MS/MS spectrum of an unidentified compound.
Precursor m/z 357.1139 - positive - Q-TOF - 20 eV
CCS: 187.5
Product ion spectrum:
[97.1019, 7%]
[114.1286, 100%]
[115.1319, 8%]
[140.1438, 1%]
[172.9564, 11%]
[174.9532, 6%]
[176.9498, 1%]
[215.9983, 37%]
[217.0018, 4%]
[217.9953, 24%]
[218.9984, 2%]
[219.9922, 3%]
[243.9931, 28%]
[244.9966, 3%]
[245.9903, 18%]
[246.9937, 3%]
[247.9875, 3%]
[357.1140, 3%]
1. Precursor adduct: [M+H]+
2. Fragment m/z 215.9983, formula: C9H8Cl2NO+
3. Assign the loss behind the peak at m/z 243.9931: C7H15N
4. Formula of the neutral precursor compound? C17H22Cl2N2O2
5. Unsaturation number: 7
6. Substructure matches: amide; benzene ring; aryl chloride
7. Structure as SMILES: C1CCCCCC1NC(=O)C(C)NC(=O)c1cccc(Cl)c1Cl
8. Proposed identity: N-cycloheptyl-2-[(2,3-dichlorophenyl)formamido]propanamide
